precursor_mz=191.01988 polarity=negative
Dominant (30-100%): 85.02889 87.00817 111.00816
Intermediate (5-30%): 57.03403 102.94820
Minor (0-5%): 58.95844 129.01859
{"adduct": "[M-H]-", "formula": "C6H8O7", "fragments": "111.00816 C5H3O3-; 87.00817 C3H3O3-; 85.02889 C4H5O2-; 57.03403 C3H5O-", "class": "Carboxylic acids and derivatives / Tricarboxylic acids and derivatives", "groups": "carboxylic acid; alcohol", "name": "citric acid", "smiles": "O=C(O)C(O)(CC(=O)O)CC(=O)O", "reported_from": "Caenorhabditis elegans, Aronia melanocarpa, Vaccinium macrocarpon, Punica granatum and others", "instrument": "Orbitrap ID-X", "collision_energy": "NCE 30%"}
